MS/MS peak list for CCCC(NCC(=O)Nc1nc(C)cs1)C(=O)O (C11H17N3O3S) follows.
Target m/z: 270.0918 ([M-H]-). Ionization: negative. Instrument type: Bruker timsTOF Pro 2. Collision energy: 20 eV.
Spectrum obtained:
101.060 6 C5H9O2-
113.018 100 C4H5N2S-
128.072 14 C6H10NO2-
154.098 14
156.067 20 C7H10NO3-
170.038 8 C6H8N3OS-
226.102 18 C10H16N3OS-
270.093 16 C11H16N3O3S-
